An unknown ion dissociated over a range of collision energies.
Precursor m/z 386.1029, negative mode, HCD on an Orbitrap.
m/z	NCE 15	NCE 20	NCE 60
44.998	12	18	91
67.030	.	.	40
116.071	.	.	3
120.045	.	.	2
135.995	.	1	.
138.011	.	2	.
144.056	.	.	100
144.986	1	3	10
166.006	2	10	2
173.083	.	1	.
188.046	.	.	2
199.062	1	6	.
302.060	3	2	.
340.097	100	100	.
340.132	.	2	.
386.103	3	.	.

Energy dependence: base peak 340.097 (C17H15ClN5O-) at low CE -> 144.056 (C8H6N3-) at high CE.
1. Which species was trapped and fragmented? [M+HCOO]-
2. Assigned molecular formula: C17H16ClN5O
3. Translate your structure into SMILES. O=C(NCc1cccc(Cl)c1)NCc1ccnc(-n2ccnc2)c1
